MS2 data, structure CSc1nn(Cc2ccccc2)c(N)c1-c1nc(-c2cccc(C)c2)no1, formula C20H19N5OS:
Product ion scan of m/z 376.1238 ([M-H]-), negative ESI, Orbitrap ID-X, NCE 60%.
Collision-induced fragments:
**Dominant [30-100%]** 41.998 46.995 65.014
**Intermediate [5-30%]** 41.014 64.006 65.998 81.975 108.019 116.049 131.060 141.045 197.059 198.066 225.077 285.113
